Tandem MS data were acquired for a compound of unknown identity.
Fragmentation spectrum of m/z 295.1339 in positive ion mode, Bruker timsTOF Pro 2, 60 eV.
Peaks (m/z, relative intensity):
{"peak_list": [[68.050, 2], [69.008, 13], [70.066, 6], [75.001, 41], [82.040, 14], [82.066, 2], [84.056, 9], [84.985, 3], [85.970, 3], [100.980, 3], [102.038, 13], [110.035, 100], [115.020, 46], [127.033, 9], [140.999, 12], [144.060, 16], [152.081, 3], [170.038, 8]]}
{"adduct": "[M+H]+", "formula": "C12H18N6OS", "smiles": "CCCc1nnc(NC(=O)Nc2cnn(CCC)c2)s1"}
